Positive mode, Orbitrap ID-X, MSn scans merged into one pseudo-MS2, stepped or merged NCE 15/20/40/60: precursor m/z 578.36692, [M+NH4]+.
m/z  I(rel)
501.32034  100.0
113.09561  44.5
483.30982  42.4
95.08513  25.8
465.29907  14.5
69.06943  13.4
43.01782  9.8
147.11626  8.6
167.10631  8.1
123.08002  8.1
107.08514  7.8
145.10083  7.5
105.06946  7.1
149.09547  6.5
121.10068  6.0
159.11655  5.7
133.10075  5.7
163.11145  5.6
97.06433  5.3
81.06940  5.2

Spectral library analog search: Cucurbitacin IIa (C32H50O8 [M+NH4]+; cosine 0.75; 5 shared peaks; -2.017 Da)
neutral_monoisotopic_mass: 560.3349
Molecular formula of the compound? C32H48O8
Main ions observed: 501.32034 C30H45O6+; 483.30982 C30H43O5+; 465.29907 C30H41O4+; 113.09561 C7H13O+; 95.08513 C7H11+
Are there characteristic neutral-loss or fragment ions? 69.06943 = prenyl cation
Class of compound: Lipids and lipid-like molecules / Steroids and steroid derivatives
What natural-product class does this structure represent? Terpenoids; Triterpenoids; Cucurbitane triterpenoids
Detected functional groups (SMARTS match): ester; ketone; alcohol; steroid-type tetracycle
Deduced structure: C1C(=O)C2(C)C3CC(O)C(=O)C(C)(C)C3=CCC2C2(C)CC(O)C(C(C)(O)C(=O)CCC(C)(C)OC(C)=O)C12C
Molecule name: Dihydrocucurbitacin b
Known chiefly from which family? Cucurbitaceae
